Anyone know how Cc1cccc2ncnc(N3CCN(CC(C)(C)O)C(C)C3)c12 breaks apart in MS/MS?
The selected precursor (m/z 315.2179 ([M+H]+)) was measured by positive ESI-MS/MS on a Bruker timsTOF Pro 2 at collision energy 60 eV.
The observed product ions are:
masses = np.array([170.072,145.077,157.067,184.087,186.103,159.092,143.062,172.088,168.068,198.103,116.050,200.119,173.108,241.145,115.055,118.066])
heights = np.array([100,65,31,27,25,25,21,17,13,11,9,9,9,8,8,7])
Ion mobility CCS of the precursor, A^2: 178.3
